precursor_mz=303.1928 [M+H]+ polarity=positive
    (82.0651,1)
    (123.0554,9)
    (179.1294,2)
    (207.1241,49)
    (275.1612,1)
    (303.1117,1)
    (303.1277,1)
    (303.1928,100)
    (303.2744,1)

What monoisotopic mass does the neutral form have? 302.1855
Empirical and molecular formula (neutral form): C15H22N6O
Which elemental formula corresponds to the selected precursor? C15H23N6O+
Which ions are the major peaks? 207.1241 C10H15N4O+; 123.0554 C6H7N2O+
Key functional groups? amide; piperidine; pyrazole
Identify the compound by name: 1-(1-ETHYL-1H-PYRAZOLE-5-CARBONYL)-4-(4-ETHYL-4H-1,2,4-TRIAZOL-3-YL)PIPERIDINE
Deduced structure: CCn1cnnc1C1CCN(C(=O)c2ccnn2CC)CC1
Which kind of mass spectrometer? Orbitrap ID-X
Which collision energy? 20% (normalized)
